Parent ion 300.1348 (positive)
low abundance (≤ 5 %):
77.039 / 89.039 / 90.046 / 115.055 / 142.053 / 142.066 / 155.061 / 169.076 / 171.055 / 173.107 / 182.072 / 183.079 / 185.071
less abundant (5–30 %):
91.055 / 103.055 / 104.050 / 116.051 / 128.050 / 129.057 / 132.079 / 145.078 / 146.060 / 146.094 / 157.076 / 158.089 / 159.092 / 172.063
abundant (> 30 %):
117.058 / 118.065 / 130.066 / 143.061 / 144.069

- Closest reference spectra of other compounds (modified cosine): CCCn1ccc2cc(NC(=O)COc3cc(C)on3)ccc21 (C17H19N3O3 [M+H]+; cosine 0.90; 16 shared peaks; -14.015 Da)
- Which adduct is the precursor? [M+H]+
- Neutral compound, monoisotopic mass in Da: 299.1270
- Candidate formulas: C16H17N3O3 (+1.8 ppm), C11H26ClN3S2 (+6.2 ppm), C9H14FN9O2 (+6.9 ppm), C16H17F4N (-7.3 ppm); 32 CHNOPSFCl formulas within 10 ppm
- Neutral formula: C16H17N3O3
- Assigned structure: CCn1ccc2cc(NC(=O)COc3cc(C)on3)ccc21
- MS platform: Bruker timsTOF Pro 2
- Collision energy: 60 eV
- CCS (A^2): 250.6
